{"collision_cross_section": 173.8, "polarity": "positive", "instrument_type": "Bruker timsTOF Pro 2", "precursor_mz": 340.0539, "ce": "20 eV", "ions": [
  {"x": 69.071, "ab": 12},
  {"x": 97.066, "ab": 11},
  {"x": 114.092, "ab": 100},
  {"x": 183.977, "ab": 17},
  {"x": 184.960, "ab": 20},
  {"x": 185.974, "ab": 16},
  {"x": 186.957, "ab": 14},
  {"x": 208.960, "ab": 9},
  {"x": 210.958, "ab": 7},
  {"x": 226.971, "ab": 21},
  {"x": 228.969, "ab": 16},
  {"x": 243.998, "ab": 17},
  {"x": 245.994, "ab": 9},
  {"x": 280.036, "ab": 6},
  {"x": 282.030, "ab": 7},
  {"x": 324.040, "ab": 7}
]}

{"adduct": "[M+H]+", "formula": "C15H18BrNO3", "fragments": "226.971 C9H8BrO2+, 183.977 C7H7BrN+, 114.092 C6H12NO+", "smiles": "CC1CC(C(=O)NC(CC(=O)O)c2ccc(Br)cc2)C1"}
